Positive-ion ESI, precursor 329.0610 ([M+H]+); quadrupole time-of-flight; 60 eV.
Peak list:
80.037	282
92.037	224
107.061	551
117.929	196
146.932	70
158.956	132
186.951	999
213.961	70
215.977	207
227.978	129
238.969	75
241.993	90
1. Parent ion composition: C12H18BrN4O2+
2. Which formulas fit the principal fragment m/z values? 186.951 C5H4BrN2O+; 107.061 C6H7N2+; 80.037 C4H4N2+
3. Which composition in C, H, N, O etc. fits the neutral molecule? C12H17BrN4O2
4. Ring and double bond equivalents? 6
5. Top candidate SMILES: COc1nc(N2CC3OCCN(C)C3C2)ncc1Br
